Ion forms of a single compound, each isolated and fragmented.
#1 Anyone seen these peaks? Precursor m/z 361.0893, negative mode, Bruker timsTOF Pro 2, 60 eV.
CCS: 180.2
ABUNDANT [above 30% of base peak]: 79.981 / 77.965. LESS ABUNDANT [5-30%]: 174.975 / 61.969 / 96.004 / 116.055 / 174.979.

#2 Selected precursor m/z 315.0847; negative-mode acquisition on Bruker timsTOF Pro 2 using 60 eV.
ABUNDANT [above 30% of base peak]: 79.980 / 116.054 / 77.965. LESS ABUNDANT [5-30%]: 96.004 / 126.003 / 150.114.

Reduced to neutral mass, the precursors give 316.0911 from 361.0893 as [M+HCOO]-, 316.0920 from 315.0847 as [M-H]-.
{"formula": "C13H20N2O3S2", "fragments": "from the [M+HCOO]- precursor, 96.004 C5H4S-, 79.981 H2NO2S-, 77.965 NO2S-, 61.969 NOS-", "smiles": "Cc1sc(C(=O)N(CC(C)C)C2CC2)cc1S(N)(=O)=O"}
